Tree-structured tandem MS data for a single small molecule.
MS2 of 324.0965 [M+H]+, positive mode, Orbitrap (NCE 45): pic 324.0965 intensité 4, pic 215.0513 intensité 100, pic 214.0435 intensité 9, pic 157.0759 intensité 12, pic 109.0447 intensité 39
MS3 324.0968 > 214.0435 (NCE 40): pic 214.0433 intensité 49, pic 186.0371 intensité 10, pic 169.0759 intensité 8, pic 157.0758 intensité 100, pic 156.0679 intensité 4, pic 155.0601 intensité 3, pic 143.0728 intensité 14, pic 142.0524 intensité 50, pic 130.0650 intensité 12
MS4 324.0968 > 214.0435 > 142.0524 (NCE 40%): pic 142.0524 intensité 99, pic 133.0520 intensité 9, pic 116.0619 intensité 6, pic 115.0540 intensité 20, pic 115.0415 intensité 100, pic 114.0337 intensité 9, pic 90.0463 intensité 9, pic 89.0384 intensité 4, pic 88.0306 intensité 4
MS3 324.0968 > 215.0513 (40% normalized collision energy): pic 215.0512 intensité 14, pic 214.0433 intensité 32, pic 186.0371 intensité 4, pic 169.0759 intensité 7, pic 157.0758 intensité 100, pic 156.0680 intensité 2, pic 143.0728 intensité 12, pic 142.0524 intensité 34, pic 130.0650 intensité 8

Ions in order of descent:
C18H15FN3S+ -(C7H7F)-> C11H8N3S+
C18H15FN3S+ -(C7H6F)-> C11H9N3S+
1. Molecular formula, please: C18H14FN3S
2. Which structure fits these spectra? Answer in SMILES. Cc1cc2nnc(SCc3ccccc3F)n2c2ccccc12
